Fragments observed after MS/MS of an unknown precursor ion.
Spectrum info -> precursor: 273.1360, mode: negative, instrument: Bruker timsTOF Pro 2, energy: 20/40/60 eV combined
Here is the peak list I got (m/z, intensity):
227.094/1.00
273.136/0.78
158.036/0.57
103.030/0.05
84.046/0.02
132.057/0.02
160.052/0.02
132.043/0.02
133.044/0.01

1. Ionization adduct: [M-H]-
2. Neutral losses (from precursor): C2H6O (ethanol) to 227.094
3. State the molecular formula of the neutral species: C14H18N4O2
4. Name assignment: (3S)-3-ethoxy-N-{pyrazolo[1,5-a]pyridin-3-yl}pyrrolidine-1-carboxamide
5. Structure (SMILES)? CCOC1CCN(C(=O)Nc2cnn3ccccc23)C1
